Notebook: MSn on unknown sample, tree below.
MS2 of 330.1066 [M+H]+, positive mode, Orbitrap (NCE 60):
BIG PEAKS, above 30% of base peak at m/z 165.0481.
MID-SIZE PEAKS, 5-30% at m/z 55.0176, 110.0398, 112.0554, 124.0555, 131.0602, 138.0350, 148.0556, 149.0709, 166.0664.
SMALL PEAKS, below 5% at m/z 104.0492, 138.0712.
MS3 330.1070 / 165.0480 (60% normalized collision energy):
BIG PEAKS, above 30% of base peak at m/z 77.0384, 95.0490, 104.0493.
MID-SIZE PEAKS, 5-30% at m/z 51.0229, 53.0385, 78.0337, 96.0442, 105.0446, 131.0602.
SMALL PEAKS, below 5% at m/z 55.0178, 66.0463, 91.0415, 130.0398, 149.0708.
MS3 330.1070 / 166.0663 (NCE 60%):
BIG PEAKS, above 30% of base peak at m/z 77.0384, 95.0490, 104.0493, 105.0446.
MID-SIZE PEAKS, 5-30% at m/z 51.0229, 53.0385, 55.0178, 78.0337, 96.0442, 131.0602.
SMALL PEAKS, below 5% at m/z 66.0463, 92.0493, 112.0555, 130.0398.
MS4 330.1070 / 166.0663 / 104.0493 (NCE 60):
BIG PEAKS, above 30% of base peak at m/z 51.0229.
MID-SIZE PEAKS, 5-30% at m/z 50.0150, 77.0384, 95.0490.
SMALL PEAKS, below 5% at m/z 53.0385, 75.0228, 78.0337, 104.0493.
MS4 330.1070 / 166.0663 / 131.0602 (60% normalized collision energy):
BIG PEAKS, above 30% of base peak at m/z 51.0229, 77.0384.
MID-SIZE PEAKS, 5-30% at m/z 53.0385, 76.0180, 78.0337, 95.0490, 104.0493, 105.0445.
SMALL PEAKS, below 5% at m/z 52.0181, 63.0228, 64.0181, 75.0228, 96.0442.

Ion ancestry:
C17H17FN3OS+, minus C9H8FNO gives C8H9N2S+
C17H17FN3OS+, minus C8H8N2S gives C9H9FNO+, minus C2H3FO gives C7H6N+
1. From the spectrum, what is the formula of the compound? C17H16FN3OS
2. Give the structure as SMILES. Cc1cc(C)c(C#N)c(SCCC(=O)Nc2ccc(F)cc2)n1
